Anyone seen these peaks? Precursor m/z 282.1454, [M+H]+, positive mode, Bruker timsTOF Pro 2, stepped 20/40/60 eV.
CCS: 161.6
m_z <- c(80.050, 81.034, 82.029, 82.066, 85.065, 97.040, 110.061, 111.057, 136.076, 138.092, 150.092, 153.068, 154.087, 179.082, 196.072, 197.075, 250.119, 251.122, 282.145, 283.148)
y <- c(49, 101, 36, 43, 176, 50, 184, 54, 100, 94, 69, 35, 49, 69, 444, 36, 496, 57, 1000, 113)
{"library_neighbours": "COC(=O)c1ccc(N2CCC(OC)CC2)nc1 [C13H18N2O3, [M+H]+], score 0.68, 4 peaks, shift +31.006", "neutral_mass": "281.1376", "candidate_formulas": "C13H19N3O4 (+2.0 ppm), C8H20ClN7O2 (+5.1 ppm), C11H24FN3S2 (-5.1 ppm), C13H22ClF2NO (+8.3 ppm); 17 CHNOPSFCl formulas within 10 ppm", "formula": "C13H19N3O4", "fragments": "250.119 C12H16N3O3+, 196.072 C8H10N3O3+, 150.092 C9H12NO+, 138.092 C8H12NO+, 136.076 C8H10NO+, 110.061 C6H8NO+, 85.065 C5H9O+, 81.034 C5H5O+", "neutral_losses": "CH4O (methanol) to 250.119", "smiles": "COC(C(=O)N1CC(OCc2nnc(C)o2)C1)C1CC1"}
